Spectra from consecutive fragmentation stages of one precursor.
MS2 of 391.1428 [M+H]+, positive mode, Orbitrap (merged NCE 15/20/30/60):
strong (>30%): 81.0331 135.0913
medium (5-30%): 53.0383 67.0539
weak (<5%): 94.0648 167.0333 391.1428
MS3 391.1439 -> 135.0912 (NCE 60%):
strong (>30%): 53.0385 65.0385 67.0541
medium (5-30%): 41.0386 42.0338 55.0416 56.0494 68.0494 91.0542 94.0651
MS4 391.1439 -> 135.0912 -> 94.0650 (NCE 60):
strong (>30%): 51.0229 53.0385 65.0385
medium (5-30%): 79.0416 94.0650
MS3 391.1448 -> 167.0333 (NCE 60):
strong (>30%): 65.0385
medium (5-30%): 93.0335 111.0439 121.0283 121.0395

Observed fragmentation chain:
C18H23N4O4S+ -(C10H12N2O4S)-> C8H11N2+ -(C2H3N)-> C6H8N+
Q: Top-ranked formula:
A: C18H22N4O4S
Q: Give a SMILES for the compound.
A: Cc1noc(C)c1S(=O)(=O)N(Cc1ccco1)Cc1nn(C)c2c1CCC2
